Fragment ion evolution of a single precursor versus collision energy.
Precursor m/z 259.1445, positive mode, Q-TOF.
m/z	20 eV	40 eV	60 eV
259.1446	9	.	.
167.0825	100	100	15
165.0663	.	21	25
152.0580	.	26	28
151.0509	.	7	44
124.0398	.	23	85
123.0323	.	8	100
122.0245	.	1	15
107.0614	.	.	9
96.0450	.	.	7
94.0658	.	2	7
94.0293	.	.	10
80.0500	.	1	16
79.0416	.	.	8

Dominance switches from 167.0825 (C8H11N2O2+) to 123.0323 (C6H5NO2+) across the collision energy range.
Adduct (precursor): [M+H]+. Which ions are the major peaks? 167.0825 C8H11N2O2+, 165.0663 C8H9N2O2+, 152.0580 C7H8N2O2+, 151.0509 C7H7N2O2+, 124.0398 C6H6NO2+, 123.0323 C6H5NO2+, 122.0245 C6H4NO2+, 80.0500 C5H6N+. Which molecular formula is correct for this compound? C15H18N2O2. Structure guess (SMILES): C#CCC(OC(=O)c1ccnc(N(C)C)c1)C1CC1. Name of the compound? 1-cyclopropylbut-3-yn-1-yl 2-(dimethylamino)pyridine-4-carboxylate.
